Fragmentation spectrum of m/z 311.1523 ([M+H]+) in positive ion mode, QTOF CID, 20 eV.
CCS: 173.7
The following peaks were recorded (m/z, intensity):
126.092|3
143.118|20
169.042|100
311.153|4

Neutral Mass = 310.1448
Candidate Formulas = C16H23ClN2O2 (+0.7 ppm), C11H20F2N4O4 (-0.8 ppm), C14H28ClO3P (-4.6 ppm), C12H16F2N8 (-5.1 ppm), C9H22N6O4S (+8.7 ppm); 31 CHNOPSFCl formulas within 10 ppm
Formula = C16H23ClN2O2
Precursor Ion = C16H24ClN2O2+
Rdbe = 6
Smiles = COc1ccc(C(C)N2CCC(CC(N)=O)CC2)cc1Cl
